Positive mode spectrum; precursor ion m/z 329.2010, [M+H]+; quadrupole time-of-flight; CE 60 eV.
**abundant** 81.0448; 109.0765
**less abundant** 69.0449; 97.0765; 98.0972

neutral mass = 328.1933
precursor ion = C15H29N4O2S+
fragments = 109.0765 C6H9N2+, 98.0972 C6H12N+, 97.0765 C5H9N2+, 81.0448 C4H5N2+, 69.0449 C3H5N2+
formula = C15H28N4O2S
rdbe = 4
groups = secondary amine, sulfonamide, piperidine, imidazole
smiles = CCn1ccnc1CNC1CCN(S(=O)(=O)C(C)C)CC1C
